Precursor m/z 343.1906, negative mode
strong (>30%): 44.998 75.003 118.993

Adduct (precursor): [M+Cl]-. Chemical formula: C16H28N4O2. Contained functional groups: urea; pyrazole. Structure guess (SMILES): CCCCn1ncc(NC(=O)NCC2CCOC(C)C2)c1C. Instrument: Orbitrap ID-X. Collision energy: NCE 60.
